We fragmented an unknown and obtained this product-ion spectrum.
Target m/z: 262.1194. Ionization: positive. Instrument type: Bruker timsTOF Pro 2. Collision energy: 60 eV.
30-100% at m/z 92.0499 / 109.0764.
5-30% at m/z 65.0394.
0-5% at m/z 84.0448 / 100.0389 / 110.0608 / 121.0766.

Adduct [M+H]+ -> M = 262.1194 - 1.0073 = 261.1121 Da
Only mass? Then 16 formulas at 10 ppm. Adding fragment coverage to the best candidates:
C10H16FN3O4 -1.4 ppm, 100%
C13H15N3O3 +3.0 ppm, 100%
C11H12FN7 -6.5 ppm, 100%
Coverage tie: C13H15N3O3 and C11H12FN7. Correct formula C13H15N3O3, mass error +3.0 ppm, RDBE 8.
Key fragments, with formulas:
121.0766 C7H9N2+, loss of C6H7NO3
109.0764 C6H9N2+, loss of C7H7NO3
92.0499 C6H6N+, loss of C7H10N2O3
Proposed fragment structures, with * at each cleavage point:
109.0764 *Nc1cc(C)ccn1
92.0499 *c1cc(C)ccn1
Conclusion: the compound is Cc1ccnc(NC(=O)CCN2C(=O)CCC2=O)c1, formula C13H15N3O3.
Isomeric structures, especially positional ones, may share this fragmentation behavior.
